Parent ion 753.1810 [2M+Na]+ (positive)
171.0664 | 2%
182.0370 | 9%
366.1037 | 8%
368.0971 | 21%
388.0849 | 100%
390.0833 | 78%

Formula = C17H20ClN3O2S
Precursor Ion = C34H40Cl2N6NaO4S2+
Fragments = 182.0370 C9H9ClNO+
Rdbe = 9
Smiles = c1cc2c(cc1Cl)N(CC(=O)N(C)Cc1ncc(CC)s1)CCO2
Instrument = Bruker timsTOF Pro 2
Collision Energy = 20/40/60 eV combined
Ccs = 239.1
